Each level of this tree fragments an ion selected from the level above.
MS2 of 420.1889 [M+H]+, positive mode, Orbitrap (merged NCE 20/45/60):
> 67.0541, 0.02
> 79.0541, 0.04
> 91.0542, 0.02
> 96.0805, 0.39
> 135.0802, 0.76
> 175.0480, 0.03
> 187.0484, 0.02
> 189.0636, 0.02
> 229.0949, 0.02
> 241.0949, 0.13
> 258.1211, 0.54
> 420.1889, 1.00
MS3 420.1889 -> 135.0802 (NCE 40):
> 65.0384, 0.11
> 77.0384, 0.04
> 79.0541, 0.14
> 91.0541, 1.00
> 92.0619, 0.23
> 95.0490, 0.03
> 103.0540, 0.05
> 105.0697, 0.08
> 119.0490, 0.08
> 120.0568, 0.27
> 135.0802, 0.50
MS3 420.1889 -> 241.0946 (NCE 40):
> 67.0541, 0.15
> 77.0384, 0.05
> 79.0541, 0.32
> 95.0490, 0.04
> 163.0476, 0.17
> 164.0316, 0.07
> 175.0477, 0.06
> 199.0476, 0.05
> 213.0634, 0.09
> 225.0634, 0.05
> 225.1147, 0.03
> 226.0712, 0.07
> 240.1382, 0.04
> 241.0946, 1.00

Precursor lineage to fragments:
C22H25F3N3O2+ -(C13H14F3N3O)-> C9H11O+
C22H25F3N3O2+ -(C10H13NO2)-> C12H12F3N2+
1. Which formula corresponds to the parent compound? C22H24F3N3O2
2. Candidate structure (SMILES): COc1ccc(CC(=O)N2CCC3CN(c4ccc(C(F)(F)F)cn4)CC32)cc1C
